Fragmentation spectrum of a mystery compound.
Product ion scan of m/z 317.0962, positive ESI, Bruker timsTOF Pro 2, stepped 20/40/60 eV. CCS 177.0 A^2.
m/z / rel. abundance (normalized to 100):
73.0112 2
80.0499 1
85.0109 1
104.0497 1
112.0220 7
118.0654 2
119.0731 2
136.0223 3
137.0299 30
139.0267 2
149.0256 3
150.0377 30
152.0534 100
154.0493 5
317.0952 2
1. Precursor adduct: [M+H]+
2. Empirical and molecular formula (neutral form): C16H16N2O3S
3. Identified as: 4-{[cyclopropyl(5-methyl-1,3-thiazol-2-yl)methyl]carbamoyl}benzoic acid
4. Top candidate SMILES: c1(C(=O)NC(c2ncc(C)s2)C2CC2)ccc(C(=O)O)cc1
